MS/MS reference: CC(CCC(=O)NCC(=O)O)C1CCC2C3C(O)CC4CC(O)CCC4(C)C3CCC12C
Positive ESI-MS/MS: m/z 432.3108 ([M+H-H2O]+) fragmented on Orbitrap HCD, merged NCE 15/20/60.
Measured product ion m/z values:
strong, > 30 %: m/z 70.065 [C4H8N+], 107.085 [C8H11+], 119.085 [C9H11+], 414.302 [C26H40NO3+]
medium, 5–30 %: m/z 76.039 [C2H6NO2+], 81.070 [C6H9+], 93.070 [C7H9+], 135.080 [C9H11O+]
